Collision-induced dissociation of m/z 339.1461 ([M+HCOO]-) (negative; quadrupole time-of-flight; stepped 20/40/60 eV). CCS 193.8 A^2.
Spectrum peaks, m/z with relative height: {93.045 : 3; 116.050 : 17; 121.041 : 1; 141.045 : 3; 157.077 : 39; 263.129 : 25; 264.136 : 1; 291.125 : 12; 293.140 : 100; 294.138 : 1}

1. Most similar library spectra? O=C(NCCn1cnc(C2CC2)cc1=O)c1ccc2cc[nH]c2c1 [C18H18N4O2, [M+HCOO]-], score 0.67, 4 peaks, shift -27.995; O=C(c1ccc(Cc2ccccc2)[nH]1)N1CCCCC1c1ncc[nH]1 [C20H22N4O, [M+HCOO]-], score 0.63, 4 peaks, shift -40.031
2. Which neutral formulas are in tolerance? C9H19F5N4O (0.0 ppm), C17H18N4O (-0.6 ppm), C9H22N6O3S (+1.7 ppm), C17H23FOS (+8.6 ppm); 20 CHNOPSFCl formulas within 10 ppm
3. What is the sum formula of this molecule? C17H18N4O
4. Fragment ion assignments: 293.140 C17H17N4O-; 263.129 C16H15N4-; 157.077 C10H9N2-; 141.045 C9H5N2-; 93.045 C5H5N2-
5. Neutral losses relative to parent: CH2O2 (formic acid from the adduct) to 293.140
6. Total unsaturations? 11
7. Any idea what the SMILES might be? Cc1nn(-c2ccccc2)cc1CNc1cnccc1CO
